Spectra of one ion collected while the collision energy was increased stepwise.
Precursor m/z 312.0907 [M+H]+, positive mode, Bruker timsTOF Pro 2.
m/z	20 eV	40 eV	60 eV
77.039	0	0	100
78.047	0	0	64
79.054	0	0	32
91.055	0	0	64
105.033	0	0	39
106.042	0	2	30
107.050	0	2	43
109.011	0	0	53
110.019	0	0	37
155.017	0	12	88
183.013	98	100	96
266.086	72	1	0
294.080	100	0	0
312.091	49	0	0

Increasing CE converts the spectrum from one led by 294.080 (C14H16NO4S+) to one led by 77.039 (C6H5+).
{"fragments": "294.080 C14H16NO4S+; 266.086 C13H16NO3S+; 183.013 C8H7O3S+; 155.017 C7H7O2S+; 110.019 C6H6S+; 109.011 C6H5S+; 107.050 C7H7O+; 106.042 C7H6O+", "formula": "C14H17NO5S", "smiles": "C1CC(C(=O)O)CN(C(=O)c2cccc(S(C)(=O)=O)c2)C1"}
